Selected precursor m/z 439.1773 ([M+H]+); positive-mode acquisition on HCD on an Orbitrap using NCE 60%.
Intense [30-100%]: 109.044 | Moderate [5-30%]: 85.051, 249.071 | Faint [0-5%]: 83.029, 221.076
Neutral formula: C23H23FN4O4
Calculate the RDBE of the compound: 14
Groups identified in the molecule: ester; methoxy; benzene ring; aryl fluoride
Proposed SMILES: CCOc1cc(C2C(C(=O)OC)=C(C)Nc3ncnn32)ccc1OCc1ccccc1F
